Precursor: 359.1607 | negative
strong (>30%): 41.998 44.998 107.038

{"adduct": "[M+HCOO]-", "neutral_mass": "314.1630", "formula": "C18H22N2O3", "smiles": "CCOc1ccc(NC(=O)NCC(C)(O)c2ccccc2)cc1", "instrument": "Orbitrap ID-X", "collision_energy": "60% (normalized)"}
